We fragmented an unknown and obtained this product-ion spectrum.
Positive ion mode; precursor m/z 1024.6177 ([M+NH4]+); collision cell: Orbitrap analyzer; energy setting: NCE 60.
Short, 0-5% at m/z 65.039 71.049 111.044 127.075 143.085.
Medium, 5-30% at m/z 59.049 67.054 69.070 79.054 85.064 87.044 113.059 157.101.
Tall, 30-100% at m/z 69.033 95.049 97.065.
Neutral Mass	1006.5865
Fragments	113.059 C6H9O2+, 97.065 C6H9O+, 95.049 C6H7O+, 79.054 C6H7+, 69.033 C4H5O+
Diagnostic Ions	69.070 = prenyl cation
Formula	C54H86O17
Np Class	Terpenoids / Steroids
Smiles	C1(C)OC(OC2C(C)OC(OC3C(C)OC(OC4CCC5(C)C(=CCC6C5CC(OC(=O)C(C)=CC)C5(C)C(C(C)=O)CCC65O)C4)CC3OC)CC2OC)CC(OC)C1OC1CC(OC)C(O)C(C)O1
Main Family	Apocynaceae
